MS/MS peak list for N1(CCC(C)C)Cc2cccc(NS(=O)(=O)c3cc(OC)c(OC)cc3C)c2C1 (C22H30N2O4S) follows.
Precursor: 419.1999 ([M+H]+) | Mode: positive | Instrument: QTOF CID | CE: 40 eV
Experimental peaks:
119.073=0.13
133.077=0.88
147.092=0.20
203.155=0.04
204.163=1.00
237.116=0.03
253.112=0.05
419.202=0.14
Ion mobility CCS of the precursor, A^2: 201.7
